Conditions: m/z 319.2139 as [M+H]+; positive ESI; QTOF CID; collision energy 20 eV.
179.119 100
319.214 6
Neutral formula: C17H26N4O2. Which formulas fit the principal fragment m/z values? 179.119 C10H15N2O+. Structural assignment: COCCn1cc2c(n1)C(NC(=O)N1CCC=C(C)C1)CCC2.
